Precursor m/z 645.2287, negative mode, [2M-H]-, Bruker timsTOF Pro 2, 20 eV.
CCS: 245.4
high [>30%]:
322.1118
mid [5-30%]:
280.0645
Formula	C16H21NO4S
Fragments	322.1118 C16H20NO4S-, 280.0645 C13H14NO4S-
Rdbe	7
Smiles	CC(C)S(=O)c1ccc(C(=O)N2CCCCC2C(=O)O)cc1
